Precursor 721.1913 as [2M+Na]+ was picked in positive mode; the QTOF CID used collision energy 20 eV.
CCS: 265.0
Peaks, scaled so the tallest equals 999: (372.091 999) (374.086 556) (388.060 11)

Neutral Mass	349.1016
Formula	C17H20ClN3OS
Fragments	372.091 C17H20ClN3NaOS+
